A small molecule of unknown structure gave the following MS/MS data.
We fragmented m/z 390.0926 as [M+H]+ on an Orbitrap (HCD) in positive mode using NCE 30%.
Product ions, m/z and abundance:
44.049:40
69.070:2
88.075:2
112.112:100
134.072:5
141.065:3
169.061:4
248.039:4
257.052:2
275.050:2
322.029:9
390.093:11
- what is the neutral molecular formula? C16H24INO2
- Structural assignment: Cc1ccc(OCCOCCNC2CCCC2)c(I)c1
